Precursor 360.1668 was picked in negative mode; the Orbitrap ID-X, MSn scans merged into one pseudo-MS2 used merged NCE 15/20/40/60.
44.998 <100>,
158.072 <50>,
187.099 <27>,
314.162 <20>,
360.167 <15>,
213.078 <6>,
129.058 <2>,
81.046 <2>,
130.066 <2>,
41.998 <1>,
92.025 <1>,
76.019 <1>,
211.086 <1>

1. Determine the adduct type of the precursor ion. [M+HCOO]-
2. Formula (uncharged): C16H21N5O2
3. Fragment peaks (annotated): 314.162 C16H20N5O2-; 213.078 C11H9N4O-; 187.099 C10H11N4-; 158.072 C9H8N3-
4. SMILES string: c1(-c2ccnn2C)ccc(CNC(=O)NC2CCOCC2)cn1
